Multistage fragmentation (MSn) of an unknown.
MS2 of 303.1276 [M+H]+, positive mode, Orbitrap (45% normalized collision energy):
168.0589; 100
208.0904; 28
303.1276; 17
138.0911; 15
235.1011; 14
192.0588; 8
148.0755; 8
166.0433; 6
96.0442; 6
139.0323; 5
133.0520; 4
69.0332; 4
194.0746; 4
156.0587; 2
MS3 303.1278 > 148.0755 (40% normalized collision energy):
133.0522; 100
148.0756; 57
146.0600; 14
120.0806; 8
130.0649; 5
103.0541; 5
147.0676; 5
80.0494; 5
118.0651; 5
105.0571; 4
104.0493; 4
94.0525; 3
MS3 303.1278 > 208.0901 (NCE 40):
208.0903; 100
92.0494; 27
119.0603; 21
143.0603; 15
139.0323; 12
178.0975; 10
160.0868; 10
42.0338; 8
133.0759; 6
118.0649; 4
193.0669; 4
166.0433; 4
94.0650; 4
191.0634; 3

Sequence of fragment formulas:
C15H19N4OS+ -(C6H9N3S)-> C9H10NO+
C15H19N4OS+ -(C5H5NO)-> C10H14N3S+
What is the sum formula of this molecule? C15H18N4OS
Report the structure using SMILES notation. n1c(C)cc(N2CC(COc3cccnc3)C2)nc1SC
